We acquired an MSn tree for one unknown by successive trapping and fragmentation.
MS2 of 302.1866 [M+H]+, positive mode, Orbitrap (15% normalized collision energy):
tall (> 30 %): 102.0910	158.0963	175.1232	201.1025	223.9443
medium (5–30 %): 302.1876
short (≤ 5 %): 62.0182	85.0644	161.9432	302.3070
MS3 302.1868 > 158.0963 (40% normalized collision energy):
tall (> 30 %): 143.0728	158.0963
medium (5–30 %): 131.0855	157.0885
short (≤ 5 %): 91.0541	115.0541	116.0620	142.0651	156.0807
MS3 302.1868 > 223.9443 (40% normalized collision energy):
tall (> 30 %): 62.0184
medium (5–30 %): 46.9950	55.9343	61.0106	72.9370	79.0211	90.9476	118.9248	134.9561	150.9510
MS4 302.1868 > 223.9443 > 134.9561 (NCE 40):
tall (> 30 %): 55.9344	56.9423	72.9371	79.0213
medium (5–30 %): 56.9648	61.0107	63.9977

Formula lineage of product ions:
C17H24N3O2+ -(C6H12N2O2)-> C11H12N+
{"formula": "C17H23N3O2", "smiles": "C1CC(NC(=O)NCCc2c[nH]c3cccc(C)c23)CCO1"}
